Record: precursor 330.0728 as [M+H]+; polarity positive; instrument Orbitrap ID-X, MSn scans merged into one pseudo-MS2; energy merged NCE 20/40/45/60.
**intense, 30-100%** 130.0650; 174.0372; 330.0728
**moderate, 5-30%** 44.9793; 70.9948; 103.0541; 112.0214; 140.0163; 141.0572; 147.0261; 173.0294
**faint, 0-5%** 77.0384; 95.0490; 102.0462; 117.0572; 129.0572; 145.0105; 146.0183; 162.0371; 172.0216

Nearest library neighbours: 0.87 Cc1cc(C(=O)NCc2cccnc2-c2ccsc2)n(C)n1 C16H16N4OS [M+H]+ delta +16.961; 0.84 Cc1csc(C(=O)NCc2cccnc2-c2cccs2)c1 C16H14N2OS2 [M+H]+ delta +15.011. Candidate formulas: C16H15N3OS2 (-0.4 ppm), C13H13F2N3O3S (+2.9 ppm), C11H10F3N7S (-4.6 ppm); 42 CHNOPSFCl formulas within 5 ppm. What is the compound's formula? C16H15N3OS2. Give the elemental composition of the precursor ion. C16H16N3OS2+. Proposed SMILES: Cc1nc(C)c(C(=O)NCc2cccnc2-c2cccs2)s1.
